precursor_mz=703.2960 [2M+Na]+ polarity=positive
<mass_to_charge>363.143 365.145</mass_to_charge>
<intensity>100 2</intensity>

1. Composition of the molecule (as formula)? C18H20N4O3
2. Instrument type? Bruker timsTOF Pro 2
3. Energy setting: 40 eV
4. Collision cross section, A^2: 256.6
